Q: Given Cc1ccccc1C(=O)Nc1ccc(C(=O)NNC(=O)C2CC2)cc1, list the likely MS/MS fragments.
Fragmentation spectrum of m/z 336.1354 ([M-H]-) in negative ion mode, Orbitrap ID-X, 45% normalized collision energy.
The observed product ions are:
# mz	abundance	Annotation
336.135	11	C19H18N3O3-
253.098	11	C15H13N2O2-
251.082	7	C15H11N2O2-
250.098	8	C15H12N3O-
235.087	6	C15H11N2O-
210.092	100	C14H12NO-
159.019	9	C8H3N2O2-
158.035	6	C8H4N3O-
131.048	6	C7H5N3-
125.035	19	C5H5N2O2-
85.029	6
41.998	26	CNO-
